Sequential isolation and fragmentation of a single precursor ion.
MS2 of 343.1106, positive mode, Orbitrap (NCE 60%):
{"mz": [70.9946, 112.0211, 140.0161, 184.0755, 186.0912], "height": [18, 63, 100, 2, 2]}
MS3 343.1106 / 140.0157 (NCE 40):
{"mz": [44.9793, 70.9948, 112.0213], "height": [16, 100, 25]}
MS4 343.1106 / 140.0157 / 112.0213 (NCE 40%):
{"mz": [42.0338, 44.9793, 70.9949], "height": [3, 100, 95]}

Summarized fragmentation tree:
C18H19N2O3S+, minus C12H13NO2 gives C6H6NOS+, minus CO gives C5H6NS+
1. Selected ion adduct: [M+H]+
2. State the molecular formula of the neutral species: C18H18N2O3S
3. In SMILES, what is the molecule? Cc1nc(C)c(C(=O)N2CCCC3(C2)OC(=O)c2ccccc23)s1
